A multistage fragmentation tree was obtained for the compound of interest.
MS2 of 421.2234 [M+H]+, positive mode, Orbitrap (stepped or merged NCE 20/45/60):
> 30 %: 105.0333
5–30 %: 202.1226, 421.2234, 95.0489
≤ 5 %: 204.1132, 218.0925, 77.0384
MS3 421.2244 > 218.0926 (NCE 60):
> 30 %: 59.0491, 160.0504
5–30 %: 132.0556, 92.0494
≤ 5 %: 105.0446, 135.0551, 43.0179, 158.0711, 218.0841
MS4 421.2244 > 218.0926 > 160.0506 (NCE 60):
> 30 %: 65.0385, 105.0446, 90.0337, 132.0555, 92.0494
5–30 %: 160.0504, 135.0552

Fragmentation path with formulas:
C24H29N4O3+ -(C13H17NO)-> C11H12N3O2+ -(C3H6O)-> C8H6N3O+
1. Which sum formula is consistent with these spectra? C24H28N4O3
2. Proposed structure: COCCn1c(NC(=O)C2(C)CCCN(C(=O)c3ccccc3)C2)nc2ccccc21
